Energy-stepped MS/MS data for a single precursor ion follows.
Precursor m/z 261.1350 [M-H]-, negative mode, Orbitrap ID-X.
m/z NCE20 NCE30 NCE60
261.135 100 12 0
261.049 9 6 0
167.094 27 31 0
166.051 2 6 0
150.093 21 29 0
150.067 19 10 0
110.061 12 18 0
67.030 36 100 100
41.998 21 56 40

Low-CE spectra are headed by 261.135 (C13H17N4O2-); high-CE spectra are headed by 67.030 (C3H3N2-).
Question: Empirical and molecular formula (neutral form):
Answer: C13H18N4O2
Question: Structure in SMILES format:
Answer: O=C(NC(C)(Cn1cccn1)C(N)=O)C1CC=CC1
